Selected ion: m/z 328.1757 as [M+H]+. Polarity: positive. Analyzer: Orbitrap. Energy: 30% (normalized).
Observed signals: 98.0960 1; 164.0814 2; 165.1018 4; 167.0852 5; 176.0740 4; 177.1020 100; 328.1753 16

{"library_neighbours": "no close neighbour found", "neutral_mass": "327.1695", "candidate_formulas": "C12H21F4N5O (+0.6 ppm), C16H25NO6 (+0.7 ppm), C17H21N5O2 (-3.4 ppm); 15 CHNOPSFCl formulas within 5 ppm", "formula": "C17H21N5O2", "fragments": "177.1020 C10H13N2O+, 165.1018 C9H13N2O+", "smiles": "Cc1ncnc(C(=O)NCc2ccc(N3CCOCC3)nc2)c1C"}
